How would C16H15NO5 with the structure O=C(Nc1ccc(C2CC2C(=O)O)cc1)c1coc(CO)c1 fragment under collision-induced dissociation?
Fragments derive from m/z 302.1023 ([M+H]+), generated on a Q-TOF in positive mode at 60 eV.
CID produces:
125.0234 (100, C6H5O3+), 95.0126 (68, C5H3O2+), 115.0548 (28, C9H7+), 77.0385 (27, C6H5+), 130.0642 (22, C9H8N+), 103.0534 (21, C8H7+), 191.0730 (19, C14H9N+), 69.0334 (18, C4H5O+), 91.0539 (16, C7H7+), 79.0541 (14, C6H7+), 170.0602 (12, C11H8NO+), 97.0278 (11, C5H5O2+), 192.0794 (10), 167.0748 (9, C12H9N+), 81.0331 (8, C5H5O+), 89.0394 (6, C7H5+)
